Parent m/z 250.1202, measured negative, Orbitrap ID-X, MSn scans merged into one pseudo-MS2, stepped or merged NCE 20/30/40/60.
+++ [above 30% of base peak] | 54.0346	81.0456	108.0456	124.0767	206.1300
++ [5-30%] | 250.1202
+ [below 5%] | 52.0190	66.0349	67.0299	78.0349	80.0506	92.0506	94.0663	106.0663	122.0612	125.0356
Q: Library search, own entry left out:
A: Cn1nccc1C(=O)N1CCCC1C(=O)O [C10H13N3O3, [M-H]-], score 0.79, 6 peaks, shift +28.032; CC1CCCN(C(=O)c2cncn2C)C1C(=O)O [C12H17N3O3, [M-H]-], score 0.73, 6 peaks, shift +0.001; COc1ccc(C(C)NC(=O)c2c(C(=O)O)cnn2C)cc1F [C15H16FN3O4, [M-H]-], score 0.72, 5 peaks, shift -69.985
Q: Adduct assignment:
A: [M-H]-
Q: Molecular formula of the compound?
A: C12H17N3O3
Q: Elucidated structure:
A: C(=O)(O)c1cnn(C)c1C(=O)N1CCC(C)CC1
